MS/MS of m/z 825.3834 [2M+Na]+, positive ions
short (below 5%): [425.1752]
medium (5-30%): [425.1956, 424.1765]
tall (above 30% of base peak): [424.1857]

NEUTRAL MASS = 401.1951
FORMULA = C21H27N3O5
RDBE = 10
INSTRUMENT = Bruker timsTOF Pro 2
COLLISION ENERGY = 20 eV
